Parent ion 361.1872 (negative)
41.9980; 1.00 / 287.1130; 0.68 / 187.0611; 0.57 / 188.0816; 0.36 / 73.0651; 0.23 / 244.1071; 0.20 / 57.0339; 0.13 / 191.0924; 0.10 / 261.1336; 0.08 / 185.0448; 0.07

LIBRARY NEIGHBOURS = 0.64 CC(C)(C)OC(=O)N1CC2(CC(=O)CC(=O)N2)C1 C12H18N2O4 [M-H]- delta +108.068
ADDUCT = [M-H]-
CANDIDATE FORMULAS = C13H27ClN8O2 (-0.2 ppm), C15H30ClF3N2O2 (-0.9 ppm), C16H28F2N4OS (-2.0 ppm), C18H26N4O4 (-2.6 ppm); 21 CHNOPSFCl formulas within 5 ppm
FORMULA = C18H26N4O4
FRAGMENTS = 287.1130 C14H15N4O3-, 187.0611 C9H7N4O-, 41.9980 CNO-
SMILES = CC(C)C(=O)Nc1ncccc1C(=O)NC1CN(C(=O)OC(C)(C)C)C1
INSTRUMENT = Orbitrap ID-X
COLLISION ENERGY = 30% (normalized)
